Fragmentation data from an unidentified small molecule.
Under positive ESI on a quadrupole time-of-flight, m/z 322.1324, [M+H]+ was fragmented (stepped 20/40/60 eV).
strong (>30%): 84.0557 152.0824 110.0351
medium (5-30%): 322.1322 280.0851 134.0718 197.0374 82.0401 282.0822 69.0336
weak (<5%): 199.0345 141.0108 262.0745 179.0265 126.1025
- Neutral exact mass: 321.1244
- Precursor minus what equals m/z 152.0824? C9H11ClO
- Write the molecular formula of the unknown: C16H20ClN3O2
- Degrees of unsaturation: 8
- Output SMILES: C(CCOc1ccc(Cl)cc1)C(=O)Nc1ccnn1C(C)C
